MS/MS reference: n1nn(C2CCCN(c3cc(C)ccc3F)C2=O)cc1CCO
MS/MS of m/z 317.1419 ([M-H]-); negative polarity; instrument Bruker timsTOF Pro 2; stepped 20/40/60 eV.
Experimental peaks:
high [> 30 %]: 124.057 [C7H7FN-] 130.066 [C9H8N-] 150.072 [C9H9FN-] 239.119 259.125 297.135 [C16H17N4O2-] 317.142 [C16H18FN4O2-]
mid [5–30 %]: 122.061 148.056 [C9H7FN-] 198.079 198.093 231.132 241.098 269.129
Ion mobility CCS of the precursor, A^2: 179.8
